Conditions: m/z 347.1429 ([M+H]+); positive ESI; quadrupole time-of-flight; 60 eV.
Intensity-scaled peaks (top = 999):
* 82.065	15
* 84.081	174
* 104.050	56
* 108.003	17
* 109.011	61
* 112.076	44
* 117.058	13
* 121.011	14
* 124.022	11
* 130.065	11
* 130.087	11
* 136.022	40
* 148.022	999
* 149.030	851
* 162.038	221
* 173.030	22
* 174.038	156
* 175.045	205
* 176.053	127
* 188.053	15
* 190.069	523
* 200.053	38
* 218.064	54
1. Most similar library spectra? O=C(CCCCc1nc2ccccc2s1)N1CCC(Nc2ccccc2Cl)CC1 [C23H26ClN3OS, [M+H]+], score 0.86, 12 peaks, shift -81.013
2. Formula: C18H22N2O3S
3. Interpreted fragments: 190.069 C11H12NS+, 176.053 C10H10NS+, 175.045 C10H9NS+, 174.038 C10H8NS+, 162.038 C9H8NS+, 149.030 C8H7NS+, 148.022 C8H6NS+, 84.081 C5H10N+
4. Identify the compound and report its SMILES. CC1(C(=O)O)CCN(C(=O)CCCCc2nc3ccccc3s2)C1
5. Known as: 1-[5-(1,3-benzothiazol-2-yl)pentanoyl]-3-methylpyrrolidine-3-carboxylic acid
